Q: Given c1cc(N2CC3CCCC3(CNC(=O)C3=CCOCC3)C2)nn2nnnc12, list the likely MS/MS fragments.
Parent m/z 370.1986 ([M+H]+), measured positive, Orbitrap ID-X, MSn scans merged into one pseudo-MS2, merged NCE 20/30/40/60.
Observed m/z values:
[53.038,15]|[55.054,37]|[79.054,8]|[83.049,25]|[110.096,28]|[111.044,42]|[122.096,33]|[145.076,11]|[146.084,13]|[160.112,16]|[175.123,9]|[187.123,21]|[249.160,100]|[284.176,22]|[314.187,13]|[370.198,9]
